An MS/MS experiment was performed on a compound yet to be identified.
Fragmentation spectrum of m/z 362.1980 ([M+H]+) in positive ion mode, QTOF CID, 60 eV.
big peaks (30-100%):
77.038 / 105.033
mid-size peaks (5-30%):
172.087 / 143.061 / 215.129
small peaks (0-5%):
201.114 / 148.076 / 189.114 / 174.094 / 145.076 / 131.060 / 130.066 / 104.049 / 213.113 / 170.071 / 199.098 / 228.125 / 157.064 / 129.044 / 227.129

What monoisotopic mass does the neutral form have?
361.1903
Can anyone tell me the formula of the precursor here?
C21H24N5O+
Which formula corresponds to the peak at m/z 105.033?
C7H5O+
Which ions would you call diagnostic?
105.033 = benzoyl; 77.038 = phenyl
What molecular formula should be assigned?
C21H23N5O
What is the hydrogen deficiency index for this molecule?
13
What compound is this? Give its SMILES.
C1CN(c2nc(N(C)C)c3ccccc3n2)CCN1C(=O)c1ccccc1
Best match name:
2-(4-benzoylpiperazin-1-yl)-N,N-dimethylquinazolin-4-amine
